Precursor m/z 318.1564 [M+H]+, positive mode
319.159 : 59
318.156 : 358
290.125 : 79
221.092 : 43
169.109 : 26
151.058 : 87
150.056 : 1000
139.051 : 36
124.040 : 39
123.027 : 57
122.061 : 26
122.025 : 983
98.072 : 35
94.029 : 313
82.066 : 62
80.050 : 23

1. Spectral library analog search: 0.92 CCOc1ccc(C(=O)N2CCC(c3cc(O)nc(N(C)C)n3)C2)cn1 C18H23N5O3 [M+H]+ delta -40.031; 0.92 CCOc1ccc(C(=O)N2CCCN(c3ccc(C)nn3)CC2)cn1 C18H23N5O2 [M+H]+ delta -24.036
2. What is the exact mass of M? 317.1488
3. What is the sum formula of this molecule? C15H19N5O3
4. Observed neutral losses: C2H4 (ethylene) to 290.125
5. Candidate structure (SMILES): CCOc1ncccc1C(=O)N1CCC(O)(Cn2ccnn2)C1
6. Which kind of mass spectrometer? Bruker timsTOF Pro 2
7. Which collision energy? 20/40/60 eV combined
8. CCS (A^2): 169.0
